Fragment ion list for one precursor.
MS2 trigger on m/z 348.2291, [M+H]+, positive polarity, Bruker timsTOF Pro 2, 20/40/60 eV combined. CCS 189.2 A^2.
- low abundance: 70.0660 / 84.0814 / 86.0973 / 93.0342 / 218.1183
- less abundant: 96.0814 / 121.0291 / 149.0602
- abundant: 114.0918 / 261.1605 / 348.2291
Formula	C19H29N3O3
Smiles	CCOc1ccc(C(=O)NC2CCN(CCN3CCOCC3)C2)cc1
